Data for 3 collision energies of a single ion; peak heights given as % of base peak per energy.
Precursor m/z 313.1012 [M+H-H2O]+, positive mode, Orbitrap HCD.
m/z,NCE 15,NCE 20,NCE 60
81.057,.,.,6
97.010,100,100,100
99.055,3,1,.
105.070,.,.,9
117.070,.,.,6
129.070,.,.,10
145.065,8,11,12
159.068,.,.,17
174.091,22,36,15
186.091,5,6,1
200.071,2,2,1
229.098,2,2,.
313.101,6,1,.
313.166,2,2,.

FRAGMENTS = 174.091 C11H12NO+, 159.068 C10H9NO+, 145.065 C10H9O+, 129.070 C10H9+, 97.010 C5H5S+
FORMULA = C17H18N2O3S
SMILES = CC(O)(CNC(=O)NCc1cccs1)c1cc2ccccc2o1
